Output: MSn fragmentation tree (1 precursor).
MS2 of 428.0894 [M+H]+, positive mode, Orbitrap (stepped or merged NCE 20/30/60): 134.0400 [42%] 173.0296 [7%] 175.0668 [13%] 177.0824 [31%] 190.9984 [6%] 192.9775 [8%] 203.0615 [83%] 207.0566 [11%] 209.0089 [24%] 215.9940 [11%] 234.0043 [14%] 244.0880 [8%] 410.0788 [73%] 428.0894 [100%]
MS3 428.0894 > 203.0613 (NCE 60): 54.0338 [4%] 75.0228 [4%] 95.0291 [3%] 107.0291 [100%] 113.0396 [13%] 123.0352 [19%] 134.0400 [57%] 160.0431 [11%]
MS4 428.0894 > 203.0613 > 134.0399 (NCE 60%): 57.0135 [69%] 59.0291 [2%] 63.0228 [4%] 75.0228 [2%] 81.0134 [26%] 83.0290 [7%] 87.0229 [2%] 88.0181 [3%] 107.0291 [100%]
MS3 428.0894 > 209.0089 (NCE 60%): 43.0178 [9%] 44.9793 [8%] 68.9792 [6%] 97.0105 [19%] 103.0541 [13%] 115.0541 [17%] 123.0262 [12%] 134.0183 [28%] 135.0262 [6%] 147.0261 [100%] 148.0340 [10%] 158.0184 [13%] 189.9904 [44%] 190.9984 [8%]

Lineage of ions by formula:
C21H19FN3O2S2+ -(C10H11NOS2)-> C11H8FN2O+
C21H19FN3O2S2+ -(C11H10FN3O)-> C10H9OS2+
Neutral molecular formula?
C21H18FN3O2S2
Proposed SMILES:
Cn1nc(-c2ccc(F)cc2)cc1C(=O)NCC(O)c1ccc(-c2cccs2)s1
